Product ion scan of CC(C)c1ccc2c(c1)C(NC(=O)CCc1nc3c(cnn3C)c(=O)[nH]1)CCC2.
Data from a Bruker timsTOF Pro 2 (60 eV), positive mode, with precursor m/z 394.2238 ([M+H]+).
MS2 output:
<peaks>
91.055 , 24 = C7H7+
115.055 , 3 = C9H7+
116.062 , 5 = C9H8+
117.070 , 6 = C9H9+
124.051 , 15
129.070 , 8 = C10H9+
131.086 , 100 = C10H11+
136.051 , 2
159.067 , 8 = C8H7N4+
173.133 , 8 = C13H17+
177.077 , 40 = C8H9N4O+
205.073 , 12 = C9H9N4O2+
</peaks>
CCS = 205.5
